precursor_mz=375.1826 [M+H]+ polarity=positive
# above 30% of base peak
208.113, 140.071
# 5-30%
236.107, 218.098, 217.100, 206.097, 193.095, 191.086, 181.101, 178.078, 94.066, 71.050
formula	C22H22N4O2
fragments	236.107 C16H14NO+; 218.098 C16H12N+; 208.113 C15H14N+; 206.097 C15H12N+; 191.086 C15H11+; 181.101 C14H13+; 178.078 C14H10+; 71.050 C4H7O+
smiles	O=C(c1cn(C2CCOC2)nn1)N1CCc2ccc(-c3ccccc3)cc2C1
instrument	Bruker timsTOF Pro 2
collision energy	40 eV
ccs	194.9
